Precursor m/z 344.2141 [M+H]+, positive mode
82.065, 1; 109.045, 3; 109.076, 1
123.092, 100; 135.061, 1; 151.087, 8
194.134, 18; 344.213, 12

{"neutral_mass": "343.2060", "candidate_formulas": "C20H26FN3O (+2.4 ppm), C19H31ClFNO (-2.9 ppm), C13H23F2N9 (+6.9 ppm); 25 CHNOPSFCl formulas within 10 ppm", "formula": "C20H26FN3O", "fragments": "194.134 C12H17FN+; 151.087 C8H11N2O+; 123.092 C7H11N2+", "diagnostic_ions": "109.045 = fluorobenzyl", "name": "1-{4-[(4-fluorophenyl)methyl]piperidin-1-yl}-2-(1,3,5-trimethyl-1H-pyrazol-4-yl)ethan-1-one", "smiles": "Cc1nn(C)c(C)c1CC(=O)N1CCC(Cc2ccc(F)cc2)CC1", "instrument": "Bruker timsTOF Pro 2", "collision_energy": "40 eV", "ccs": "191.4"}
